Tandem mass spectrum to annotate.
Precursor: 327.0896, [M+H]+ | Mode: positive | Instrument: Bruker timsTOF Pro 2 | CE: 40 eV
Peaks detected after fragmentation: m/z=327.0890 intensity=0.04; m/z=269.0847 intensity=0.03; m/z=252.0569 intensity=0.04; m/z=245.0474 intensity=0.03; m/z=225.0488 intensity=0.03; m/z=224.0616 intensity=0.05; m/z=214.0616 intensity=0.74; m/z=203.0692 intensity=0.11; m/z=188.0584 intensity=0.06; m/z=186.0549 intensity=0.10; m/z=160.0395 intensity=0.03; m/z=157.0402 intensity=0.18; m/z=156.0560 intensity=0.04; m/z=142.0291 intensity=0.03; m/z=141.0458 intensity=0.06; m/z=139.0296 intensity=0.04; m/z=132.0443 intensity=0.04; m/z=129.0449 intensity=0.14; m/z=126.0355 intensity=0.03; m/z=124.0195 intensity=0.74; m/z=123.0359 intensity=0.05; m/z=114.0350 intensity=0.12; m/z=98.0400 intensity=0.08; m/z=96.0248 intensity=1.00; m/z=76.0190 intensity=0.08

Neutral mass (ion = [M+H]+): 327.0896 - 1.0073 = 326.0823 Da.
Formula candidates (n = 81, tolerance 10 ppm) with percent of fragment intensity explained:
C9H11FN10OS +0.4 ppm, 100%
C16H11FN4O3 +2.5 ppm, 100%
C14H16FN2O4P -2.6 ppm, 99%
C11H12ClFN8O +5.1 ppm, 100%
C14H8F2N8 -5.1 ppm, 99%
Candidate C16H11FN4O3 preferred (+2.5 ppm, RDBE 13); candidates such as C9H11FN10OS achieve the same coverage only with more heteroatom kinds.
Going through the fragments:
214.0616 C11H8N3O2+, loss of C5H4FNO
157.0402 C9H5N2O+, loss of C7H7FN2O2
141.0458 C6H6FN2O+, loss of C10H6N2O2
129.0449 C8H5N2+, loss of C8H7FN2O3
124.0195 C6H3FNO+, loss of C10H9N3O2
98.0400 C5H5FN+, loss of C11H7N3O3
96.0248 C5H3FN+, loss of C11H9N3O3
The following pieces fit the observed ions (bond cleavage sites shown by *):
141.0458 *NC(=O)c1cncc(F)c1
124.0195 *C(=O)c1cncc(F)c1
98.0400 *c1cncc(F)c1
96.0248 *c1cncc(F)c1
Solution: N-[4-(1,3-dioxaindan-5-yl)-1H-pyrazol-5-yl]-5-fluoropyridine-3-carboxamide (C16H11FN4O3), SMILES O=C(Nc1[nH]ncc1-c1ccc2c(c1)OCO2)c1cncc(F)c1.
